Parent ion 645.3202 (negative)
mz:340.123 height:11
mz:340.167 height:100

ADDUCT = [2M-H]-
FORMULA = C19H21N3O2
INSTRUMENT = Bruker timsTOF Pro 2
COLLISION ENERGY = 20 eV
CCS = 261.4
